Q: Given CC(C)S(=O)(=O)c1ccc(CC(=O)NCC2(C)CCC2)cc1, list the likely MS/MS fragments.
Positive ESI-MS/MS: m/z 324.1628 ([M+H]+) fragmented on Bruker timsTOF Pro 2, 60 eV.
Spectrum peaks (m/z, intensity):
Strong	91.055 [C7H7+],139.022 [C7H7OS+]
Medium	67.054 [C5H7+],77.039 [C6H5+],107.050 [C7H7O+],111.027 [C6H7S+],122.019 [C7H6S+],165.002 [C8H5O2S+]
Collision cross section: 185.4
